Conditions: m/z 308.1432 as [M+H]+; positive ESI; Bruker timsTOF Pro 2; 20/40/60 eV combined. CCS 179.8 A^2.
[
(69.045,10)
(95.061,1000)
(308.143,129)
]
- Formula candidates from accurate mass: C13H15F2N7 (+0.7 ppm), C15H21N3O2S (+1.5 ppm), C13H26NO3PS (-3.8 ppm), C17H19F2NO2 (-8.0 ppm); 31 CHNOPSFCl formulas within 10 ppm
- What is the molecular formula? C15H21N3O2S
- Annotated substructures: sulfonamide; benzene ring; imidazole
- Annotated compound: 4-tert-butyl-N-[(1R)-1-(1H-imidazol-2-yl)ethyl]benzene-1-sulfonamide
- Structural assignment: CC(NS(=O)(=O)c1ccc(C(C)(C)C)cc1)c1ncc[nH]1
